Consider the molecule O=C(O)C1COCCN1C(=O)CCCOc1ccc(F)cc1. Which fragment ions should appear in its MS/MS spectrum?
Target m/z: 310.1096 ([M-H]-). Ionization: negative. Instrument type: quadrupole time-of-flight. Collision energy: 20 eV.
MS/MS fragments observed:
strong (>30%): 111.025
medium (5-30%): 130.051 [C5H8NO3-] 197.062 310.109 [C15H17FNO5-]
CCS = 172.3
